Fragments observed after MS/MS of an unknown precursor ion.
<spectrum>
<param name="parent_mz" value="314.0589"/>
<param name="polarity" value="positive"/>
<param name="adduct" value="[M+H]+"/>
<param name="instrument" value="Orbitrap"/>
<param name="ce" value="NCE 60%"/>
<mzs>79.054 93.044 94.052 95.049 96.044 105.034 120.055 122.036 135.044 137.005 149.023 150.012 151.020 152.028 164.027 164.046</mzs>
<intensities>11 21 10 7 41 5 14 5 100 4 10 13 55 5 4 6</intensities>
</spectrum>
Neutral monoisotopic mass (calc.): 313.0521
Precursor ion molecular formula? C15H12N3O3S+
Interpreted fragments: 152.028 C6H6N3S+; 151.020 C6H5N3S+; 150.012 C6H4N3S+; 149.023 C8H5O3+; 135.044 C8H7O2+; 120.055 C6H6N3+; 95.049 C6H7O+; 79.054 C6H7+
What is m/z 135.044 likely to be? C8H7O2+
What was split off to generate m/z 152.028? C9H6O3
Which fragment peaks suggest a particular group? 105.034 = benzoyl
What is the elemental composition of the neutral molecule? C15H11N3O3S
Rings/DBs: 12
Which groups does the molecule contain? ketone, thioether, benzene ring, pyridine
Resolved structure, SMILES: O=C(CSc1nnc2ccccn12)c1ccc2c(c1)OCO2
